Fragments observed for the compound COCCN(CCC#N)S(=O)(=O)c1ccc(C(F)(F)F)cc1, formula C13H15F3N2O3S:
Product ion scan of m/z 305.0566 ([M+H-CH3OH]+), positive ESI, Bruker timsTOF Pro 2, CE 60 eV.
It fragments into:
{"msms": [[75.0233, 6, "C6H3+"], [95.0294, 29], [119.0111, 2], [125.0201, 15, "C7H3F2+"], [145.0263, 100, "C7H4F3+"]]}
Collision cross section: 159.3
